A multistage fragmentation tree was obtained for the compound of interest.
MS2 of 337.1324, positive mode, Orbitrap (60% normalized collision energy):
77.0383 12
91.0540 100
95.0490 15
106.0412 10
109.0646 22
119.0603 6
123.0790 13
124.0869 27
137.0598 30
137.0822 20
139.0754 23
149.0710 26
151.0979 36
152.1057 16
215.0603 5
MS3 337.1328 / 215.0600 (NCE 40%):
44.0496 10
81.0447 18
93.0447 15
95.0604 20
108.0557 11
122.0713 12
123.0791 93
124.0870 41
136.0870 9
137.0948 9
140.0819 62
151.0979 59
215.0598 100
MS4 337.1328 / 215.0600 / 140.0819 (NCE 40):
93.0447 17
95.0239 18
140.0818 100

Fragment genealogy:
C15H21N4O3S+, minus C8H10O gives C7H11N4O2S+
1. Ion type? [M+H]+
2. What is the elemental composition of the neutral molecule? C15H20N4O3S
3. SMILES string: COc1ccc(S(=O)(=O)NCc2nccc(N(C)C)n2)cc1C
